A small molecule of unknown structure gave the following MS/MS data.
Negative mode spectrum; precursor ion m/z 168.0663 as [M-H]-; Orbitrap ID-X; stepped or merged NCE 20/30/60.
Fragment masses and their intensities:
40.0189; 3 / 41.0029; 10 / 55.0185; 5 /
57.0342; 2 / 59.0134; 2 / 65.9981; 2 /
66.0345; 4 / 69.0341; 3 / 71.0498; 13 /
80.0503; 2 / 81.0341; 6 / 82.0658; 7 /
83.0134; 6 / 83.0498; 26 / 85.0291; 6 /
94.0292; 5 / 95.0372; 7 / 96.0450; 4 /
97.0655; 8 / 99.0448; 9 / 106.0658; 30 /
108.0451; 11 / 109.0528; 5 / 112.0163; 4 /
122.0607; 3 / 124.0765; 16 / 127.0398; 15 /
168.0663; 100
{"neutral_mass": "169.0739", "fragments": "124.0765 C7H10NO-; 108.0451 C6H6NO-; 106.0658 C7H8N-; 95.0372 C5H5NO-; 82.0658 C5H8N-; 81.0341 C5H5O-; 55.0185 C3H3O-; 41.0029 C2HO-", "neutral_losses": "CO2 (carbon dioxide) to 124.0765; C2H4O2 (acetic acid) to 108.0451", "formula": "C8H11NO3", "groups": "carboxylic acid", "smiles": "Cc1noc(C)c1CCC(=O)O"}
